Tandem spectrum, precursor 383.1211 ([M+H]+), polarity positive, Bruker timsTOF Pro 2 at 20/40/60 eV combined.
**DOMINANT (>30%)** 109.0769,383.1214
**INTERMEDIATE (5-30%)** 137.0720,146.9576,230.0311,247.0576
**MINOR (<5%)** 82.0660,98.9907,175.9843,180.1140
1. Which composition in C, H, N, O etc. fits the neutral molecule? C16H22N4O3S2
2. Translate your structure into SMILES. Cc1nn(C)cc1CC(=O)NC1CCCN(S(=O)(=O)c2cccs2)C1
